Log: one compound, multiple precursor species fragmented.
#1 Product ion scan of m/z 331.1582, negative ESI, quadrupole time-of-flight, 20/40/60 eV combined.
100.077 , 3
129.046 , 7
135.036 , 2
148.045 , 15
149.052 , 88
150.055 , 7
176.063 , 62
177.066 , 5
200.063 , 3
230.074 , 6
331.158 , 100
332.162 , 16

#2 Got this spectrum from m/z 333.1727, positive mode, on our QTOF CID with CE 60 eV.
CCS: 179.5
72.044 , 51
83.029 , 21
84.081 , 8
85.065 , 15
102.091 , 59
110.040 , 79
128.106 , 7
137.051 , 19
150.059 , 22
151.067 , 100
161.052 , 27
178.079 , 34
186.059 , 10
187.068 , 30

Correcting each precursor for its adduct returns 332.1655 from 331.1582 as [M-H]-, 332.1654 from 333.1727 as [M+H]+.
Q: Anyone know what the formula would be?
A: C17H21FN4O2
Q: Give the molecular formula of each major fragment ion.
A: from the [M+H]+ precursor, 178.079 C9H9FN3+, 151.067 C8H8FN2+, 110.040 C6H5FN+, 102.091 C5H12NO+, 72.044 C3H6NO+
Q: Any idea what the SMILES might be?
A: CC(C)(C)C(=O)NCCC(=O)Nc1cc(F)ccc1-n1cccn1
